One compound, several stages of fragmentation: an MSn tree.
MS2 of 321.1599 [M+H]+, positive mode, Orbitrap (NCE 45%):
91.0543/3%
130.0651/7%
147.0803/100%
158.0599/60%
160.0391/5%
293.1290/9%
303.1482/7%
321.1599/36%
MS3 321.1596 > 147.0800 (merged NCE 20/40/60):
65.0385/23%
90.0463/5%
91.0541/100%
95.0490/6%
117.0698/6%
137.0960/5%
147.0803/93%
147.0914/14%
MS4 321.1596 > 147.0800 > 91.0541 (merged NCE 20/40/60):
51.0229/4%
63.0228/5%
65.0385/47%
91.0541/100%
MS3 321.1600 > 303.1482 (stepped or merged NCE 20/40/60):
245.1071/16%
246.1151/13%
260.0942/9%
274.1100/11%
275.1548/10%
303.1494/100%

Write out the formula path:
C20H21N2O2+ -(C10H10N2O)-> C10H11O+ -(C3H4O)-> C7H7+
C20H21N2O2+ -(H2O)-> C20H19N2O+
Q: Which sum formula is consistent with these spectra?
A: C20H20N2O2
Q: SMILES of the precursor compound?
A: CCCc1ccc(C(=O)NCc2ccc(-c3ccoc3)nc2)cc1
